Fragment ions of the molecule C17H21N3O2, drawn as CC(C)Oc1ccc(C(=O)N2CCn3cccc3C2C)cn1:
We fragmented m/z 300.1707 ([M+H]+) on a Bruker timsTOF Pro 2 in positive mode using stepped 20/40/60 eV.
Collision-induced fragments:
|m/z|Intensität|Zuordnung|
|---:|---:|---:|
|78.0338|3|C5H4N+|
|94.0288|21|C5H4NO+|
|94.0652|15|C6H8N+|
|120.0447|3|C7H6NO+|
|120.0810|7|C8H10N+|
|121.0774|5|C7H9N2+|
|122.0241|100|C6H4NO2+|
|124.0397|7|C6H6NO2+|
|135.0922|76|C8H11N2+|
|137.1078|14|C8H13N2+|
|164.0716|3|C9H10NO2+|
|165.0666|53|C8H9N2O2+|
|215.0816|3||
|241.0977|4|C14H13N2O2+|
|258.1244|87|C14H16N3O2+|
|300.1708|4|C17H22N3O2+|
